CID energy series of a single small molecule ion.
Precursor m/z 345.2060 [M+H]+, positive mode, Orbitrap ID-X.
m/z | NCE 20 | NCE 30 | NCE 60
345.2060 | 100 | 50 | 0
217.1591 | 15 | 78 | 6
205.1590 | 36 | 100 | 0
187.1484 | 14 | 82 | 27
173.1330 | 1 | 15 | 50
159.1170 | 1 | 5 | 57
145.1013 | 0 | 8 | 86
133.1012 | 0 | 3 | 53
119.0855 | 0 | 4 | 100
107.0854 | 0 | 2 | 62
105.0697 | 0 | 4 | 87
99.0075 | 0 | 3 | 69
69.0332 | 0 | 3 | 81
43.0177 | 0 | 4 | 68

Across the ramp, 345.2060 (C21H29O4+) is the base peak at the low end and 119.0855 (C9H11+) at the high end.
Fragment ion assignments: 217.1591 C15H21O+; 205.1590 C14H21O+; 187.1484 C14H19+; 173.1330 C13H17+; 159.1170 C12H15+; 145.1013 C11H13+; 133.1012 C10H13+; 119.0855 C9H11+. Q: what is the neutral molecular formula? C21H28O4. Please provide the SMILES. CC1CC(=O)C2=C(O1)OC1(C)CCC3C(C)(C)C=CC(=O)C3(C)C1C2.
